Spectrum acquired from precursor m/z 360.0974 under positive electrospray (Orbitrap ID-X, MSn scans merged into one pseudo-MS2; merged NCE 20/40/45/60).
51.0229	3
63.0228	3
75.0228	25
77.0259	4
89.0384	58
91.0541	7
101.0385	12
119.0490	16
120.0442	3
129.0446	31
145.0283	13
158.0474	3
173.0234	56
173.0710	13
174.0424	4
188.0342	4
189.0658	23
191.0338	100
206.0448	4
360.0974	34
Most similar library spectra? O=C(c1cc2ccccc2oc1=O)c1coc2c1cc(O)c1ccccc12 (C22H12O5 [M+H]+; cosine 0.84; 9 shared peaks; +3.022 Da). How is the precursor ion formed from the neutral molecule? [M+H]+. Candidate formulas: C20H13N3O4 (-1.3 ppm), C12H15ClFN7O3 (-2.1 ppm), C13H19ClN5O3P (-3.6 ppm), C13H10F5N7 (-4.6 ppm); 54 CHNOPSFCl formulas within 5 ppm. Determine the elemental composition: C20H13N3O4. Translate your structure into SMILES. CCc1nc2cc(-c3noc(-c4cc5ccccc5oc4=O)n3)ccc2o1. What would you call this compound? 3-[3-(2-ethyl-1,3-benzoxazol-5-yl)-1,2,4-oxadiazol-5-yl]-2H-chromen-2-one.
